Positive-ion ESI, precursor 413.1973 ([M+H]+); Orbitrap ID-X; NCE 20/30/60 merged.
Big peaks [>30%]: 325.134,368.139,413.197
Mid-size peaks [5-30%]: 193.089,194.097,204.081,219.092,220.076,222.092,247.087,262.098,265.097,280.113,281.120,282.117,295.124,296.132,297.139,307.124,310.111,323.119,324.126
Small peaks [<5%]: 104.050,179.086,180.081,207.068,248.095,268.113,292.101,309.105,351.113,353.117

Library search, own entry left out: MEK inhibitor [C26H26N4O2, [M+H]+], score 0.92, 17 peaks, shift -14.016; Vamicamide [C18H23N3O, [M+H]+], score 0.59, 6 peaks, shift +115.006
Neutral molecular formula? C25H24N4O2
Which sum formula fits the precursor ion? C25H25N4O2+
Label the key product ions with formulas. 368.139 C23H18N3O2+, 325.134 C22H17N2O+, 310.111 C21H14N2O+, 297.139 C21H17N2+, 295.124 C21H15N2+, 219.092 C15H11N2+, 204.081 C15H10N+, 194.097 C14H12N+
Which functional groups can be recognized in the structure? amide, tertiary amine, benzene ring, indole
Propose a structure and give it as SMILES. CN(C)Cc1cccc(N=C(c2ccccc2)c2c(O)[nH]c3cc(C(N)=O)ccc23)c1
